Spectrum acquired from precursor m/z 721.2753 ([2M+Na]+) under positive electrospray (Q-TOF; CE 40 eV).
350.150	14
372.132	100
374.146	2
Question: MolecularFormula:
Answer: C20H19N3O3
Question: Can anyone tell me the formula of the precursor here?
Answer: C40H38N6NaO6+
Question: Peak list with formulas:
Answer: 372.132 C20H19N3NaO3+
